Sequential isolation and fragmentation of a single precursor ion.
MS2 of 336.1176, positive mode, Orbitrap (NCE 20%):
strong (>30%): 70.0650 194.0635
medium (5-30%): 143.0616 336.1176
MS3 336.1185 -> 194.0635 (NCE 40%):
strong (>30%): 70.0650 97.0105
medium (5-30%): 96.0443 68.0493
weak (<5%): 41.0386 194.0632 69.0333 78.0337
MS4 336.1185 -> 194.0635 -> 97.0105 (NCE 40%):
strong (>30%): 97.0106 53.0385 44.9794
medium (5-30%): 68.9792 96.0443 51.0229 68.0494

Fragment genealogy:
C16H19FN3O2S+ -(C6H7FN2O)-> C10H12NOS+ -(C5H7NO)-> C5H5S+
1. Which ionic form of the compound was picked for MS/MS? [M+H]+
2. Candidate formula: C16H18FN3O2S
3. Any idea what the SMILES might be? CCc1ncnc(OC2CCN(C(=O)Cc3ccsc3)C2)c1F
